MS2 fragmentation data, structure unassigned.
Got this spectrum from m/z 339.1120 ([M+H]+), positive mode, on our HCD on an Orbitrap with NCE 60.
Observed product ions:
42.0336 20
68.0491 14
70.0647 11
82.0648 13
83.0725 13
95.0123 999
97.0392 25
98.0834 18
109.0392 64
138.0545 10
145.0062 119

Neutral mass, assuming [M+H]+: 339.1120 - 1.0073 = 338.1047 Da.
40 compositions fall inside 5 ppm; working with C14H18N4O4S (-0.5 ppm; RDBE 8).
The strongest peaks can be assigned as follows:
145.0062 C4H5N2O2S+, loss of C10H14N2O2
95.0123 C5H3O2+, loss of C9H16N4O2S
Compound: Cn1cc(S(=O)(=O)N2CCCN(C(=O)c3ccco3)CC2)cn1; Formula: C14H18N4O4S
